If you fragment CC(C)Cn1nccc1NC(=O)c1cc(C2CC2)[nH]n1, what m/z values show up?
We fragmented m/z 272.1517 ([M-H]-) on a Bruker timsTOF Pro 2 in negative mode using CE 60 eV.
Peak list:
```text
(120.0549,2%)
(108.0206,16%)
(107.0617,100%)
(106.0542,17%)
(105.0465,3%)
(105.0322,3%)
(94.0417,3%)
(82.0413,67%)
(81.0334,7%)
(80.0394,2%)
(66.0352,6%)
(65.0148,20%)
```
CCS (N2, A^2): 169.8
